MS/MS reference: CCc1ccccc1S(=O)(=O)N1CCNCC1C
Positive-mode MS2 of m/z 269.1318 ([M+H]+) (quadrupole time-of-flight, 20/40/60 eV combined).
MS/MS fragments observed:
77.039 3 C6H5+
85.077 100 C4H9N2+
99.092 16 C5H11N2+
100.100 8 C5H12N2+
105.071 5 C8H9+
269.132 74 C13H21N2O2S+
